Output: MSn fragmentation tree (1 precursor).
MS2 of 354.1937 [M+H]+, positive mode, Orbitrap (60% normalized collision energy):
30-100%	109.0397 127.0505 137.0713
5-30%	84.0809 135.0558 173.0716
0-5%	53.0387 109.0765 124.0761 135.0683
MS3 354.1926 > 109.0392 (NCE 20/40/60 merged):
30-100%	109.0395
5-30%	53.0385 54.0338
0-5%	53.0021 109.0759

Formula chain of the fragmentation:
C19H24N5O2+ -(C14H19N3O)-> C5H5N2O+
FORMULA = C19H23N5O2
SMILES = c1ccc2c(c1)[nH]c(=O)n2C1CCN(C(=O)c2cc(C)nn2CC)CC1
NAME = 1-[1-(1-ethyl-3-methyl-1H-pyrazole-5-carbonyl)piperidin-4-yl]-2,3-dihydro-1H-1,3-benzodiazol-2-one
